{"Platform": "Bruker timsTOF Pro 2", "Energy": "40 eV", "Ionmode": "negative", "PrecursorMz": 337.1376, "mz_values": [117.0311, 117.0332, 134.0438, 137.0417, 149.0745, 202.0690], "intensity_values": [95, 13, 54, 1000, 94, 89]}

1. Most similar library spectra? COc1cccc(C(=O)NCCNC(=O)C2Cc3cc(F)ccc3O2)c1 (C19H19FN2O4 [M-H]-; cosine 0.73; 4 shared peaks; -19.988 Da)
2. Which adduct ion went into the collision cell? [M-H]-
3. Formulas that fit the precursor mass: C12H18N8O4 (-0.7 ppm), C8H22F3N6O3P (+1.7 ppm), C17H20F2N2O3 (+2.0 ppm), C11H23ClN6O4 (-6.1 ppm), C25H19F (-6.5 ppm); 52 CHNOPSFCl formulas within 10 ppm
4. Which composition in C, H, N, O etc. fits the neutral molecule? C17H20F2N2O3
5. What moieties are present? amide; lactam; benzene ring; aryl fluoride
6. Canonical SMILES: CC(C)N1C(=O)CCC1C(=O)NC1(c2c(F)cccc2F)COC1
